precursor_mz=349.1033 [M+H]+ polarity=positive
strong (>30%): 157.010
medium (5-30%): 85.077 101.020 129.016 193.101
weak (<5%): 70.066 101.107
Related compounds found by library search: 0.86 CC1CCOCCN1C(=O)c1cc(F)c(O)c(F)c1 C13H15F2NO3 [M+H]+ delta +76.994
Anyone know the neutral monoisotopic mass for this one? 348.0955
Candidate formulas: C14H18F2N2O4S (+1.4 ppm), C17H20N2O2S2 (-1.7 ppm), C16H20Cl2F2N2 (-3.3 ppm), C14H21O8P (-4.0 ppm); 107 CHNOPSFCl formulas within 10 ppm
Empirical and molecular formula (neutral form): C14H18F2N2O4S
Give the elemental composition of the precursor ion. C14H19F2N2O4S+
2D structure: CCS(=O)(=O)N1CCN(C(=O)c2cc(F)cc(F)c2O)C(C)C1
Instrument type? Bruker timsTOF Pro 2
Energy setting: 40 eV
CCS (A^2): 169.5
